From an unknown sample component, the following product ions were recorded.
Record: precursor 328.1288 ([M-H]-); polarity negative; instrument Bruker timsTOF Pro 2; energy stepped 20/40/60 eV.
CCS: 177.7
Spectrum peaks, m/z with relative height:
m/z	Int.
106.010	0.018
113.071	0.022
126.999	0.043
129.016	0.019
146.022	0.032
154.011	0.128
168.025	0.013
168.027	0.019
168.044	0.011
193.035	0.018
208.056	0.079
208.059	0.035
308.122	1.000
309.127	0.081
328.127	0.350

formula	C15H18F3N3O2
smiles	c1c(F)c(F)cc(F)c1NC(=O)C1CCN(C(=O)N(C)C)CC1
